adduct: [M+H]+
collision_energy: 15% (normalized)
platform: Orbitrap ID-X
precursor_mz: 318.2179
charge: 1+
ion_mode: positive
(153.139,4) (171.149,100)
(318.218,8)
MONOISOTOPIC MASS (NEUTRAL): 317.2103. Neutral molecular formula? C18H27N3O2. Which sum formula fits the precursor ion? C18H28N3O2+. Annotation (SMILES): O=C(NCCc1ccccc1)N1CCN(CC(O)C2CC2)CC1.
